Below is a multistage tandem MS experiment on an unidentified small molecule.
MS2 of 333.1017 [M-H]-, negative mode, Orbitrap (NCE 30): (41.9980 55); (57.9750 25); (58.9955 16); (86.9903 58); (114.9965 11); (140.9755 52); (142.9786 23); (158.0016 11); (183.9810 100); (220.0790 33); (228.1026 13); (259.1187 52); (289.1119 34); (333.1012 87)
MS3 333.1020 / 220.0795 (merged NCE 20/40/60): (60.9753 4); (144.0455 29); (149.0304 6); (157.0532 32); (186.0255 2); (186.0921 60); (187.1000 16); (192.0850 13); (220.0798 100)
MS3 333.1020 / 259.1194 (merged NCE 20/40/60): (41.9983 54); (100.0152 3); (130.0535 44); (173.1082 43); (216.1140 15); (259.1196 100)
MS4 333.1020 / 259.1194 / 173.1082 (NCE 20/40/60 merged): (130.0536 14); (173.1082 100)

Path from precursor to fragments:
C15H17N4O3S-, minus C3H3N3O2 gives C12H14NOS-
What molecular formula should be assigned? C15H18N4O3S. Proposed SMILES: CCCCc1ccc(NC(=O)CSc2n[nH]c(=O)[nH]c2=O)cc1.
